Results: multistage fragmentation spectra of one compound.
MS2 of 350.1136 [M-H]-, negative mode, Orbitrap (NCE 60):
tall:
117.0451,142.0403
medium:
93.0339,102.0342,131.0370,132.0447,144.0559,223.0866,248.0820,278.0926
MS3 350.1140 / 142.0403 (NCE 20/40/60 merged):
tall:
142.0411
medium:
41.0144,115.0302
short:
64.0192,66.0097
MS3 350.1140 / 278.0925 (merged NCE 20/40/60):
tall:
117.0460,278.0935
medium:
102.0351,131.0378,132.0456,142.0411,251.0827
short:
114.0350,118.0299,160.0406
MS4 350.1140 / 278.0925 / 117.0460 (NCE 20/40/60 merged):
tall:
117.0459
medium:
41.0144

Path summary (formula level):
C19H16N3O4-, minus C11H12O4 gives C8H4N3-
C19H16N3O4-, minus C3H4O2 gives C16H12N3O2-
1. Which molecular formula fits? C19H17N3O4
2. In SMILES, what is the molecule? c1cccc2nc(C(=O)OCC)nc(NCc3ccc4c(c3)OCO4)c12
3. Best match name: ETHYL 4-{[(2H-1,3-BENZODIOXOL-5-YL)METHYL]AMINO}QUINAZOLINE-2-CARBOXYLATE
